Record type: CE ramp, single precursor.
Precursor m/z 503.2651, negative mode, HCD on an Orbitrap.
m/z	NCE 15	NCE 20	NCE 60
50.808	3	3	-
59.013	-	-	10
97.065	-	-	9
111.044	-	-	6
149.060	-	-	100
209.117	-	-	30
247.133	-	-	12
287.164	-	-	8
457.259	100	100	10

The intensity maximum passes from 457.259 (C27H37O6-) at low energy to 149.060 (C9H9O2-) at high energy.
Q: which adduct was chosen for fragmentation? [M+HCOO]-. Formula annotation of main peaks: 457.259 C27H37O6-; 247.133 C15H19O3-; 209.117 C12H17O3-; 149.060 C9H9O2-; 59.013 C2H3O2-. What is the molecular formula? C27H38O6. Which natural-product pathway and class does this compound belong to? Terpenoids / Triterpenoids. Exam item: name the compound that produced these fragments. lucidenic acid A. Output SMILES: CC(CCC(=O)O)C1CC(=O)C2(C)C3=C(C(=O)CC12C)C1(C)CCC(=O)C(C)(C)C1CC3O.
